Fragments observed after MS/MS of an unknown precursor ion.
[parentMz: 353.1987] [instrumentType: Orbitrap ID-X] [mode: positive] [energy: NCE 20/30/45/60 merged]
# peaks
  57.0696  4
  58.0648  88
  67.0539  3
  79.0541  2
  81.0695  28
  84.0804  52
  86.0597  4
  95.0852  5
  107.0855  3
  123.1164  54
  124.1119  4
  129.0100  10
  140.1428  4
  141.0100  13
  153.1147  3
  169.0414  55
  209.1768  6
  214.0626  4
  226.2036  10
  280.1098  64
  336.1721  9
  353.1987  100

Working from [M+H]+: M = 353.1987 - 1.0073 = 352.1914 Da.
18 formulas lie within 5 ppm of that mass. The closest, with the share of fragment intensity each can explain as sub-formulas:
C18H29N2O3P -0.4 ppm, 99%
C10H25FN10OS -0.9 ppm, 97%
C19H29ClN2O2 -0.9 ppm, 99%
Fragment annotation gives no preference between C19H29ClN2O2 and C18H29N2O3P; C19H29ClN2O2 is the formula (-0.9 ppm, RDBE 6).
Consistent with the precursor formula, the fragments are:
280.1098 C15H19ClNO2+, loss of C4H11N
169.0414 C9H10ClO+, loss of C10H20N2O
123.1164 C9H15+, loss of C10H15ClN2O2
84.0804 C5H10N+, loss of C14H20ClNO2; tetrahydropyridinium (piperidine type)
58.0648 C3H8N+, loss of C16H22ClNO2
The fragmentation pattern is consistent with CC1(C)CC(NC(=O)C(C)(C)Oc2ccc(Cl)cc2)CC(C)(C)N1, formula C19H29ClN2O2.
